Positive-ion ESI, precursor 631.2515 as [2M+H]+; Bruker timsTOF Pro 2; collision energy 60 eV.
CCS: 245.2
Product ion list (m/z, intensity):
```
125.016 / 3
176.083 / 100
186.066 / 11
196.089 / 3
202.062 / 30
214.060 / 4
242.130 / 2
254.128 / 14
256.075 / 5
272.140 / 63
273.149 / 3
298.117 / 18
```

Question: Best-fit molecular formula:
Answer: C16H17N3O4
Question: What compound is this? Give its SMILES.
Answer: CC1(C)CC1(C(=O)O)C(=O)Nc1cccc(-n2cc[nH]c2=O)c1
